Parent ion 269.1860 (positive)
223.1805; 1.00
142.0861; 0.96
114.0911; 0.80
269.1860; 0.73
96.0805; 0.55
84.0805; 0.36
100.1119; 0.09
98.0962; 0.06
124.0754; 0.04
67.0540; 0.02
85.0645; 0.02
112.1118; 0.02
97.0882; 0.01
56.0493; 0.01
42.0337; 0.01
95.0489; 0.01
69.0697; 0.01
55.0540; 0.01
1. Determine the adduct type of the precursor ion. [M+H]+
2. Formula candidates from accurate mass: C14H24N2O3 (+0.1 ppm), C12H26F2N2S (+0.9 ppm), C9H25ClN6O (+3.3 ppm); 6 CHNOPSFCl formulas within 5 ppm
3. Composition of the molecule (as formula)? C14H24N2O3
4. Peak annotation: 223.1805 C13H23N2O+; 142.0861 C7H12NO2+; 114.0911 C6H12NO+
5. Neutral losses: CH2O2 (formic acid (or H2O + CO)) to 223.1805
6. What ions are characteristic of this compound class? 84.0805 = tetrahydropyridinium (piperidine type)
7. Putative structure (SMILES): CC1CCN(C(=O)CN2CCCC2(C)C(=O)O)CC1
8. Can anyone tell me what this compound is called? 2-methyl-1-[2-(4-methylpiperidin-1-yl)-2-oxoethyl]pyrrolidine-2-carboxylic acid
9. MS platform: Orbitrap ID-X
10. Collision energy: stepped or merged NCE 20/30/60
